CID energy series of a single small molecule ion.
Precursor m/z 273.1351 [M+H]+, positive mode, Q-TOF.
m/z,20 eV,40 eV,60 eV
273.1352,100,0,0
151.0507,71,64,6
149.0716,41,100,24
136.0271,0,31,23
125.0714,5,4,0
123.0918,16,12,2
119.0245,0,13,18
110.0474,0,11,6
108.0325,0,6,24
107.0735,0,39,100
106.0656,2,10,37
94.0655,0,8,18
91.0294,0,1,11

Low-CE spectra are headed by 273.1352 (C14H17N4O2+); high-CE spectra are headed by 107.0735 (C7H9N+).
1. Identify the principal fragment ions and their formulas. 151.0507 C7H7N2O2+, 149.0716 C8H9N2O+, 136.0271 C6H4N2O2+, 123.0918 C7H11N2+, 119.0245 C6H3N2O+, 110.0474 C5H6N2O+, 108.0325 C5H4N2O+, 107.0735 C7H9N+
2. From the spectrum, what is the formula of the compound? C14H16N4O2
3. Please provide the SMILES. COc1ccc(NC(=O)NCc2ccc(C)nc2)cn1
